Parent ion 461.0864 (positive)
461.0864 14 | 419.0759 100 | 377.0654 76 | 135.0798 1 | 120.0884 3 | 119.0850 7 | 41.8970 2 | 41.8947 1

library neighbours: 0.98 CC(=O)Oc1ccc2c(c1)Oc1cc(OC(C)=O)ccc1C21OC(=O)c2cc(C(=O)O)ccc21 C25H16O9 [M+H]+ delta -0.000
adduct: [M+H]+
neutral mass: 460.0794
formula: C25H16O9
fragments: 419.0759 C23H15O8+, 377.0654 C21H13O7+
rdbe: 18
groups: carboxylic acid; ester; lactone; benzene ring
name: 6-Carboxyfluorescein diacetate
smiles: CC(=O)Oc1ccc2c(c1)Oc1cc(OC(C)=O)ccc1C21OC(=O)c2ccc(C(=O)O)cc21
instrument: Orbitrap ID-X
collision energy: NCE 20
